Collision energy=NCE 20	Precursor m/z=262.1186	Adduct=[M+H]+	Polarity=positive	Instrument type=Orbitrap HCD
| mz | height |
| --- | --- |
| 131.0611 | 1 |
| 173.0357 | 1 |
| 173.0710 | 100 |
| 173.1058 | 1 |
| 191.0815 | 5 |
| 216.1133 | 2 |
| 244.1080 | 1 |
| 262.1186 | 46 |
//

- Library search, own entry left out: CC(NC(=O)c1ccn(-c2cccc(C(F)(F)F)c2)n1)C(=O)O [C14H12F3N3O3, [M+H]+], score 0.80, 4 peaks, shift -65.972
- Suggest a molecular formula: C13H15N3O3
- Main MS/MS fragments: 173.0710 C10H9N2O+
- Annotated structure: CC(NC(=O)CCc1nc2ccccc2[nH]1)C(=O)O
